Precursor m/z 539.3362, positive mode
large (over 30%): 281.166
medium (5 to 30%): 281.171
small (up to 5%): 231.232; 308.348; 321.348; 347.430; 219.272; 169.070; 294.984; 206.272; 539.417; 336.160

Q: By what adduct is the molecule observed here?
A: [2M+Na]+
Q: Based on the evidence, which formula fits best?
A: C16H22N2O
Q: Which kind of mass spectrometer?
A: Bruker timsTOF Pro 2
Q: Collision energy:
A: stepped 20/40/60 eV
Q: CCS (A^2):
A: 244.6
